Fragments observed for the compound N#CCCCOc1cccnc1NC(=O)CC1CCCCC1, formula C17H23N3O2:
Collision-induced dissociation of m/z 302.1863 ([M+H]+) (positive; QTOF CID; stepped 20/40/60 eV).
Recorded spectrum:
(93.045, 3.0) C5H5N2+
(94.029, 3.0) C5H4NO+
(97.102, 2.3) C7H13+
(110.048, 12.8) C5H6N2O+
(111.056, 28.6) C5H7N2O+
(178.098, 63.1) C9H12N3O+
(284.176, 2.7) C17H22N3O+
(302.187, 100.0) C17H24N3O2+
Collision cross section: 175.6
